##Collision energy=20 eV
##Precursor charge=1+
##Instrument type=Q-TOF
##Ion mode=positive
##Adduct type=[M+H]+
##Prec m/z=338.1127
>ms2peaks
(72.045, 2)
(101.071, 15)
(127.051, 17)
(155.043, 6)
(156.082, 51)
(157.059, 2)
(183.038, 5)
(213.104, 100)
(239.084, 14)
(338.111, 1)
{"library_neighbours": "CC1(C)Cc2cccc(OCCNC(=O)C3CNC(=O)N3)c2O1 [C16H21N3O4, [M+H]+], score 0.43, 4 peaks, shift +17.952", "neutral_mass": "337.1050", "formula": "C13H15F4N3O3", "fragments": "239.084 C11H12FN2O3+; 213.104 C10H14FN2O2+; 156.082 C8H11FNO+; 127.051 C5H7N2O2+; 101.071 C4H9N2O+", "smiles": "O=C(CNC(=O)NCCOc1ccc(F)cc1)NCC(F)(F)F"}
